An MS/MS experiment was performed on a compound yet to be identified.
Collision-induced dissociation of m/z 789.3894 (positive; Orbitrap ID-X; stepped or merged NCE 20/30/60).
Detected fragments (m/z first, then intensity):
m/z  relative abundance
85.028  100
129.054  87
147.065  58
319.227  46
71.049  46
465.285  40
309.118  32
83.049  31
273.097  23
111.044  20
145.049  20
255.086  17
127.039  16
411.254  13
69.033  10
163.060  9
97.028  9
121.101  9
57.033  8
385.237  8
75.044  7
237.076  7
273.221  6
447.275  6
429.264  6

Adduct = [M+H]+
Neutral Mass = 788.3831
Formula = C38H60O17
Rdbe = 9
Class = Prenol lipids
Smiles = C=C1CC23CCC4C(C)(C(=O)OC5OC(CO)C(O)C(O)C5O)CCCC4(C)C2CCC1(OC1OC(CO)C(O)C(O)C1OC1OC(C)C(O)C(O)C1O)C3
Name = Dulcoside A
